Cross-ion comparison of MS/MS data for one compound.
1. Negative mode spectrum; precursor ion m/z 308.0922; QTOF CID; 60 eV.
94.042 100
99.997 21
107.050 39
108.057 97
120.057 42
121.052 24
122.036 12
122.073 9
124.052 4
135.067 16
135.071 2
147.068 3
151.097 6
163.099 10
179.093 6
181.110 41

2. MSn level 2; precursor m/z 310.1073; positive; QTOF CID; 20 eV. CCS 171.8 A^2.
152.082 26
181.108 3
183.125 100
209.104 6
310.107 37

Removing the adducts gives 309.0995 from 308.0922 as [M-H]-; 309.1000 from 310.1073 as [M+H]+.
FORMULA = C13H16ClN5O2
FRAGMENTS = from the [M-H]- precursor, 181.110 C8H13N4O-, 120.057 C6H6N3-, 108.057 C5H6N3-, 99.997 C4H3ClN-, 94.042 C4H4N3-
SMILES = CN(CC1OCCC1c1ncn[nH]1)C(=O)c1cc(Cl)c[nH]1
NAME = 4-chloro-N-methyl-N-{[(2S,3S)-3-(1H-1,2,4-triazol-5-yl)oxolan-2-yl]methyl}-1H-pyrrole-2-carboxamide
